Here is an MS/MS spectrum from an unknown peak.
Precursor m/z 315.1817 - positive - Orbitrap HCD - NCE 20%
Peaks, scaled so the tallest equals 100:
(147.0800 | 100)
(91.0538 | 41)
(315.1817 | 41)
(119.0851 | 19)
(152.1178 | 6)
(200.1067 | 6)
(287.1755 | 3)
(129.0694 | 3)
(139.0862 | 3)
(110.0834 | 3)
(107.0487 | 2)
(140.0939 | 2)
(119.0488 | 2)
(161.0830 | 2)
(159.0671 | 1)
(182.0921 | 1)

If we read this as [M+H]+, the neutral should be 315.1817 - 1.0073 = 314.1744 Da.
The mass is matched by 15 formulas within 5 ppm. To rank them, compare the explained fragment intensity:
C17H22N4O2 +0.5 ppm, 99%
C14H23FN4O3 -3.2 ppm, 96%
C12H23ClN8 +3.2 ppm, 91%
Parsimony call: C17H22N4O2 (+0.5 ppm, RDBE 9) beats C14H23FN4O3, which covers the fragments equally but needs more heteroatom kinds.
Reading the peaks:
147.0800 C10H11O+, loss of C7H12N4O
119.0851 C9H11+, loss of C8H12N4O2
91.0538 C7H7+, loss of C10H16N4O2; benzyl/tropylium
Give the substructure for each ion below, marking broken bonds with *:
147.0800 *Cc1ccccc1OC1CC1
91.0538 *Cc1ccccc1*
The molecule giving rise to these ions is c1ccc(OC2CC2)c(Cn2cc(CN3CCOCC3)nn2)c1 (C17H22N4O2).
